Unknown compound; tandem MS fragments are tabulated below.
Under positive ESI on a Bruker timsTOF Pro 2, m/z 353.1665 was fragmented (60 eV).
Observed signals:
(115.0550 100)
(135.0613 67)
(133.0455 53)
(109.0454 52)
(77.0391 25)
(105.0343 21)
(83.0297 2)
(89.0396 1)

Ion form [M+H]+; neutral M computed as 353.1665 - 1.0073 = 352.1592.
Accurate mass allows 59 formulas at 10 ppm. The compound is C21H21FN2O2 (+1.5 ppm, 12 rings plus double bonds).
Which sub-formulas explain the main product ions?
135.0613 C9H8F+, loss of C12H14N2O2
133.0455 C9H6F+, loss of C12H16N2O2
109.0454 C7H6F+, loss of C14H16N2O2; fluorobenzyl
77.0391 C6H5+, loss of C15H17FN2O2; phenyl
Putative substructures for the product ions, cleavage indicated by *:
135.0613 *C1(c2ccc(F)cc2)CC1
133.0455 *C1(c2ccc(F)cc2)CC1
77.0391 *c1ccccc1
Note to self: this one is O=C(c1ccccc1)N1CCN(C(=O)C2(c3ccc(F)cc3)CC2)CC1, C21H21FN2O2.
